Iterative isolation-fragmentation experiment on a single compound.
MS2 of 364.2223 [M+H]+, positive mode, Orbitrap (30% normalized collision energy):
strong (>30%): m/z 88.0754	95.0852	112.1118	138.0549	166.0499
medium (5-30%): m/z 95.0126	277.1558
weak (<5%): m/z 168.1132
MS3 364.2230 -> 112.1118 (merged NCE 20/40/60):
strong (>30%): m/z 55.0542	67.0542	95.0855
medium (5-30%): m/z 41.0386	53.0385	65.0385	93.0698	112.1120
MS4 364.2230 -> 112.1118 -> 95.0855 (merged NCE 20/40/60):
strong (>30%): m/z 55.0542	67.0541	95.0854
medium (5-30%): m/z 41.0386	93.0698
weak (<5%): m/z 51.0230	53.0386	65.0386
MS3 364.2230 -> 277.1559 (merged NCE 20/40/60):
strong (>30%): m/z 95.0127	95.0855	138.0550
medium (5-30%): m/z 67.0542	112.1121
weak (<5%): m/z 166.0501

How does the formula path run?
C19H30N3O4+ -(C12H16N2O4)-> C7H14N+ -(H3N)-> C7H11+
C19H30N3O4+ -(C4H9NO)-> C15H21N2O3+
Q: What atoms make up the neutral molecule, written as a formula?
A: C19H29N3O4
Q: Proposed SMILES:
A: CC(NC(=O)c1ccoc1)C(=O)NCC1(N2CCOCC2)CCCCC1
